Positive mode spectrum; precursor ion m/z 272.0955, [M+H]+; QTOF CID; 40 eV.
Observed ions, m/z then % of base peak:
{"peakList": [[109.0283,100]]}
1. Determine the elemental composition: C12H17NO4S
2. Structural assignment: Cc1occc1C(=O)N1CCS(=O)(=O)C(C)C1C
